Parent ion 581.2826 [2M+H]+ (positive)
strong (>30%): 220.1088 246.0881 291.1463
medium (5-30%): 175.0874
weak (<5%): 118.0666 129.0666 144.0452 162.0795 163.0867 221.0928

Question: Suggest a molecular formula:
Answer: C14H18N4O3
Question: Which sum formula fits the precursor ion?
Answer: C28H37N8O6+
Question: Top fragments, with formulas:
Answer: 291.1463 C14H19N4O3+; 246.0881 C12H12N3O3+; 220.1088 C11H14N3O2+
Question: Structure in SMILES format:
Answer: c1ccc(NCC(=O)NC(=O)NCC)c2c1C(=O)N(C)C2
Question: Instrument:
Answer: Bruker timsTOF Pro 2
Question: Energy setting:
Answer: 20/40/60 eV combined
Question: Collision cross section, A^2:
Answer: 218.5
